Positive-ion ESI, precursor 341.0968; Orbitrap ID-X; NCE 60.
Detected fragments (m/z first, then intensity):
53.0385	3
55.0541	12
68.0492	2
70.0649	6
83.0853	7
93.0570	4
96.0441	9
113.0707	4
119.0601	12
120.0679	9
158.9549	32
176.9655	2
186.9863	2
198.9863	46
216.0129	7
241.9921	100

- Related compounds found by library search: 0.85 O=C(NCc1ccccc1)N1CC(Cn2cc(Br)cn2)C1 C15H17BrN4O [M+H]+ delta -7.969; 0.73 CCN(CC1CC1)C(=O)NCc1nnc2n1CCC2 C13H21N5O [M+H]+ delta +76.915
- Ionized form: [M+H]+
- Molecular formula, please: C14H21BrN4O
- Identify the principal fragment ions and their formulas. 241.9921 C8H9BrN3O+, 198.9863 C7H8BrN2+, 158.9549 C4H4BrN2+
- Best-matching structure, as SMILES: O=C(NC1CCCCC1)N1CC(Cn2cc(Br)cn2)C1
